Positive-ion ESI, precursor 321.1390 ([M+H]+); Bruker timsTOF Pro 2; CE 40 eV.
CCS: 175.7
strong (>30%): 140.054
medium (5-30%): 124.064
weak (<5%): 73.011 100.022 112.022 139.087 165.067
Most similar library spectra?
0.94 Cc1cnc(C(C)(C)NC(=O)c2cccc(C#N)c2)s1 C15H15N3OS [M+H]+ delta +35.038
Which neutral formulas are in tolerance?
C15H20N4O2S (+3.2 ppm), C22H21Cl (-4.5 ppm), C16H21N2O3P (+8.6 ppm); 48 CHNOPSFCl formulas within 10 ppm
Assigned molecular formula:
C15H20N4O2S
Give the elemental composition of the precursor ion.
C15H21N4O2S+
Key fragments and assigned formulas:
140.054 C7H10NS+; 124.064 C6H8N2O+
Compound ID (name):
1-(2-methoxy-5-methylpyridin-3-yl)-3-[2-(4-methyl-1,3-thiazol-2-yl)propan-2-yl]urea
Which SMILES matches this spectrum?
COc1ncc(C)cc1NC(=O)NC(C)(C)c1nc(C)cs1
